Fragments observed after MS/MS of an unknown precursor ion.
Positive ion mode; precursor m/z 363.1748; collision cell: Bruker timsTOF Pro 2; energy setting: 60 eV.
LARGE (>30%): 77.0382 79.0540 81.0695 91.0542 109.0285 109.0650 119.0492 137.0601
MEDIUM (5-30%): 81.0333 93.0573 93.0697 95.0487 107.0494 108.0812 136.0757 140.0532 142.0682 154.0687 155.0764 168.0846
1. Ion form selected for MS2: [M+H]+
2. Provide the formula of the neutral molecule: C19H26N2O3S
3. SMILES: c1(C(C)(C)C)csc(C2CN(C(=O)c3occc3C(C)C)CCO2)n1
